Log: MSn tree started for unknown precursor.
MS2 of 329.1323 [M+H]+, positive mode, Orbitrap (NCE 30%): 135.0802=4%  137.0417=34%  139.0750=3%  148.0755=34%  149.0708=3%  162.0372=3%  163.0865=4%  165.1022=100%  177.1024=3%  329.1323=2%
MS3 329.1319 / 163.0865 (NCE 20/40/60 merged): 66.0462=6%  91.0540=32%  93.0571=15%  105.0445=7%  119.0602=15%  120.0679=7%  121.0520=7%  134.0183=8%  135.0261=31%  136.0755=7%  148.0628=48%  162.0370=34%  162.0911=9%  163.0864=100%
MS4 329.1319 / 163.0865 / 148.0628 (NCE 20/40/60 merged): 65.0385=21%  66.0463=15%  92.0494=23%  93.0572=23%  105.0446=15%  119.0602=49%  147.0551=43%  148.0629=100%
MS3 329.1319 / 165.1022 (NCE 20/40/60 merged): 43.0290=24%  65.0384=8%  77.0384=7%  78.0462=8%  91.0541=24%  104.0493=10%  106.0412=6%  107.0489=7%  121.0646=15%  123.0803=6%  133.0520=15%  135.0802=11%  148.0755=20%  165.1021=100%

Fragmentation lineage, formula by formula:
C18H21N2O2S+, minus C9H10OS gives C9H11N2O+, minus CH3 gives C8H8N2O+
C18H21N2O2S+, minus C9H8OS gives C9H13N2O+
1. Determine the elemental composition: C18H20N2O2S
2. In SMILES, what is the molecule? N(=Cc1ccc(C)c(OC)c1)NC(=O)CSc1ccccc1C
3. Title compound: N'-(3-methoxy-4-methylbenzylidene)-2-[(2-methylphenyl)sulfanyl]acetohydrazide
